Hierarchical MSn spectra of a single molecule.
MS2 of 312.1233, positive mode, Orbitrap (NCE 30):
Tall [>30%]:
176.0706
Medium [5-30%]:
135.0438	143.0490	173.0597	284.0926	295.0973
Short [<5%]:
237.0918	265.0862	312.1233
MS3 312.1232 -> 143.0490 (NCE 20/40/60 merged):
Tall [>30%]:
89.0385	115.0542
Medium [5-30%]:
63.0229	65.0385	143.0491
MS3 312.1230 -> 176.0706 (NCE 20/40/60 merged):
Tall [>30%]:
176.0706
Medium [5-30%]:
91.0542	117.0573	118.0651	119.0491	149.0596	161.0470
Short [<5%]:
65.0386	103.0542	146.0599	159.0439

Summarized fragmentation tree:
C18H18NO4+ -(C8H11NO3)-> C10H7O+
C18H18NO4+ -(C8H8O2)-> C10H10NO2+
Adduct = [M+H]+
Formula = C18H17NO4
Smiles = c1cc2c(cc1CC1NCCc3cc4c(cc31)OCO4)OCO2
